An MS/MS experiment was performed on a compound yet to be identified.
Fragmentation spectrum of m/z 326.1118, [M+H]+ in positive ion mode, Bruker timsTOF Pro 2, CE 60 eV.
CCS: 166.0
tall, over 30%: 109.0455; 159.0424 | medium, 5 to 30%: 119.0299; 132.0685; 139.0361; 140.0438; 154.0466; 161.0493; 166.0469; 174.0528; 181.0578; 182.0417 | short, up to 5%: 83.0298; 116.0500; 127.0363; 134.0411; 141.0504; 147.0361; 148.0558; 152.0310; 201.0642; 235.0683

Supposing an [M+H]+ ion, M works out to 326.1118 - 1.0073 = 325.1045 Da.
How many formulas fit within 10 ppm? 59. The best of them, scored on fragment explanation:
C8H14F3N9S +0.1 ppm, 98%
C10H12FN9O3 -0.6 ppm, 100%
C15H14F3N3O2 +2.2 ppm, 100%
C15H17F2N3OS -4.7 ppm, 100%
C8H11F4N9O +6.9 ppm, 100%
While C15H14F3N3O2 and C10H12FN9O3 explain an equal share of the peaks, the assignment goes to C15H14F3N3O2 (+2.2 ppm, RDBE 9).
Annotated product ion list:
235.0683 C12H9F2N2O+, loss of C3H6FNO
201.0642 C9H8F3N2+, loss of C6H7NO2
159.0424 C8H6F3+, loss of C7H9N3O2
141.0504 C8H7F2+, loss of C7H8FN3O2
132.0685 C8H8N2+, loss of C7H7F3NO2
Each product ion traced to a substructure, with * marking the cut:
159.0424 *Cc1cccc(C(F)(F)F)c1
Compound: CC(=O)N1CC(c2nc(Cc3cccc(C(F)(F)F)c3)no2)C1; Formula: C15H14F3N3O2
